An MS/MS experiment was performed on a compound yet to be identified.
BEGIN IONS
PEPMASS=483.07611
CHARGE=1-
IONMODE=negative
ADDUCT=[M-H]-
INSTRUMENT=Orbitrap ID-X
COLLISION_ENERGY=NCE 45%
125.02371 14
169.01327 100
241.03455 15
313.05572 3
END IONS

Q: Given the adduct [M-H]-, what is the neutral mass? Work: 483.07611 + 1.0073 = 484.0834 Da.
Against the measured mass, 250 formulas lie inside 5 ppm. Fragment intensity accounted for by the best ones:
C17H20N6O7S2 -0.2 ppm, 100%
C22H14F2N4O7 +0.7 ppm, 100%
C19H23F3O7S2 -0.7 ppm, 100%
C20H20O14 -4.0 ppm, 100%
Coverage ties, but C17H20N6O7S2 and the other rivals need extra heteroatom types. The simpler C20H20O14 is right (-4.0 ppm; RDBE 11).
With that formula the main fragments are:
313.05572 C13H13O9-, loss of C7H6O5
241.03455 C10H9O7-, loss of C10H10O7
169.01327 C7H5O5-, loss of C13H14O9; gallate
125.02371 C6H5O3-, loss of C14H14O11
Which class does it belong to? Benzenoids > Benzene and substituted derivatives
Assigned: Hamamelitannin / C20H20O14 / O=C(OCC1OC(O)C(O)(COC(=O)c2cc(O)c(O)c(O)c2)C1O)c1cc(O)c(O)c(O)c1
